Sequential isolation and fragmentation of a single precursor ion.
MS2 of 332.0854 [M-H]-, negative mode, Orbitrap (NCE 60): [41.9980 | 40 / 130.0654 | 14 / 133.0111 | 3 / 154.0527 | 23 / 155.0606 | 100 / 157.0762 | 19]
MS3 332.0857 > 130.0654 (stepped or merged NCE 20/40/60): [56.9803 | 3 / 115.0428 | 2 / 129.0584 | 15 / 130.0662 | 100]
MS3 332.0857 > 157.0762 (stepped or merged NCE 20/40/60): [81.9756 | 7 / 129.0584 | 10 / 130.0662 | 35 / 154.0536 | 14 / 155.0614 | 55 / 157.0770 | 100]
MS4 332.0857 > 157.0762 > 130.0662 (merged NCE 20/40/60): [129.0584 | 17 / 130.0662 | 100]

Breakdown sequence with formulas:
C19H14N3OS- -(C10H6N2OS)-> C9H8N-
C19H14N3OS- -(C9H5NOS)-> C10H9N2- -(CHN)-> C9H8N-
formula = C19H15N3OS
smiles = c1cccc2c(C(=O)NN=Cc3c(C)[nH]c4ccccc34)csc12
